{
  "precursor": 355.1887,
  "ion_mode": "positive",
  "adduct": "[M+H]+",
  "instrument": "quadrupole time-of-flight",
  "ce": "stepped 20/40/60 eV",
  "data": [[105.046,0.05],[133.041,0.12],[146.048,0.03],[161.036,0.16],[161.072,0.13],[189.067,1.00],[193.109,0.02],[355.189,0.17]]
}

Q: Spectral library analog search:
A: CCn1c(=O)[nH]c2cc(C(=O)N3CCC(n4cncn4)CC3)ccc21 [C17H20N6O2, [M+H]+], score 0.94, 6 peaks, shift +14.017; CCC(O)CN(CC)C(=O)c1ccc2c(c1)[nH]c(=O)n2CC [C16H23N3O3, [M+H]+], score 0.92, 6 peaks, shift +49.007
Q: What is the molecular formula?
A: C18H22N6O2
Q: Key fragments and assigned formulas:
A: 189.067 C10H9N2O2+, 161.072 C9H9N2O+, 161.036 C8H5N2O2+, 133.041 C7H5N2O+, 105.046 C6H5N2+
Q: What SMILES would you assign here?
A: CCn1c(=O)[nH]c2cc(C(=O)N3CCC(c4nncn4C)CC3)ccc21
